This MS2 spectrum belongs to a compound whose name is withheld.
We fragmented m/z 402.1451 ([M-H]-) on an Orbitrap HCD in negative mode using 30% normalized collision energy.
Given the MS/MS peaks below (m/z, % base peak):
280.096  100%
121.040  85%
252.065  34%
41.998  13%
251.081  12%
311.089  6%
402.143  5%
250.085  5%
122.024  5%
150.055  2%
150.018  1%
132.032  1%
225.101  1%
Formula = C23H21N3O4
Smiles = c1cccc(CC(NC(=O)c2cccnc2)C(=O)Nc2ccc3c(c2)OCCO3)c1
